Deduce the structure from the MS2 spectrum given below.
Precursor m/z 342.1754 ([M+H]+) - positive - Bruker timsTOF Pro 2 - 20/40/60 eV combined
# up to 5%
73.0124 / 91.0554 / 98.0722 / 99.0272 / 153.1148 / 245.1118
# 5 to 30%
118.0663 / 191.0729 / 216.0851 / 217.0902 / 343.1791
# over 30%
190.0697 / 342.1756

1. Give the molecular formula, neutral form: C18H23N5S
2. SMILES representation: CCn1nncc1CNC(C)c1sc(-c2ccc(C)cc2)nc1C
3. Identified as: [(1-ethyl-1H-1,2,3-triazol-5-yl)methyl]({1-[4-methyl-2-(4-methylphenyl)-1,3-thiazol-5-yl]ethyl})amine
